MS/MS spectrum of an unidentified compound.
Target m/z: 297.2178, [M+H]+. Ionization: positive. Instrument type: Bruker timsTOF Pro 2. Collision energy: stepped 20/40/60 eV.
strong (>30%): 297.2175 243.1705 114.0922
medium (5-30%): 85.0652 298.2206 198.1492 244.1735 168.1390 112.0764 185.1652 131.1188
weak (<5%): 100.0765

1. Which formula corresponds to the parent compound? C16H28N2O3
2. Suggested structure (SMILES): CN1CCOC(CN(CC2CC2)C(=O)C2CCCCO2)C1
